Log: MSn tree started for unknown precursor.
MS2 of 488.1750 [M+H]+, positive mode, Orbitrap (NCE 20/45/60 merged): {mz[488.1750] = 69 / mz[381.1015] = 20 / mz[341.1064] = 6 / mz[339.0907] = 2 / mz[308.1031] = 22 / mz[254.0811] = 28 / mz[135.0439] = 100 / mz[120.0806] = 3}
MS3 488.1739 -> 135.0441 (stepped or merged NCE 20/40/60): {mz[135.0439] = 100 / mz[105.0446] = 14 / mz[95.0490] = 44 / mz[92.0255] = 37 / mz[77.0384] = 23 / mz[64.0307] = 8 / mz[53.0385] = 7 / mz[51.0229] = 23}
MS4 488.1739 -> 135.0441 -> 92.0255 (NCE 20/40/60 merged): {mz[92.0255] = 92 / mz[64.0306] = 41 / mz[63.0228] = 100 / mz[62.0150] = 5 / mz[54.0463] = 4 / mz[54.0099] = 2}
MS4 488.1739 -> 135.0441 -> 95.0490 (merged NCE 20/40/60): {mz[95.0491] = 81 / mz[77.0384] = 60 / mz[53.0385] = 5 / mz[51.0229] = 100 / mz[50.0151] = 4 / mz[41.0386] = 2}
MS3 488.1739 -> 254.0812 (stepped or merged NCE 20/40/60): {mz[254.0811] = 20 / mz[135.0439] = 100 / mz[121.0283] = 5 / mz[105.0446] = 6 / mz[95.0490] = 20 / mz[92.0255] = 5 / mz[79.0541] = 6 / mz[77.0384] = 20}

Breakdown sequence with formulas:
C26H26N5O3S+ -(C18H19N5OS)-> C8H7O2+ -(C2H3O)-> C6H4O+
C26H26N5O3S+ -(C18H19N5OS)-> C8H7O2+ -(C2O)-> C6H7O+
Formula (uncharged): C26H25N5O3S. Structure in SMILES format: COc1ccccc1C(=O)Nc1ccc(-c2nnc(SCC(=O)Nc3ccc(C)cc3)n2C)cc1.
